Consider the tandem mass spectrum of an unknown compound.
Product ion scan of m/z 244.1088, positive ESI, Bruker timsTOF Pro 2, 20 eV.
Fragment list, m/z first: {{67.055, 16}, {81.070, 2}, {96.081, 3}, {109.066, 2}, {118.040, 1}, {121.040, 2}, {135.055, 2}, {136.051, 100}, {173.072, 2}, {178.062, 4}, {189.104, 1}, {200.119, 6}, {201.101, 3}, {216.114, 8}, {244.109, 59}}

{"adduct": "[M+H]+", "neutral_mass": "243.1008", "formula": "C13H13N3O2", "rdbe": "9", "groups": "pyridine", "smiles": "O=c1[nH]cccc1-c1noc(CC2C=CCC2)n1"}
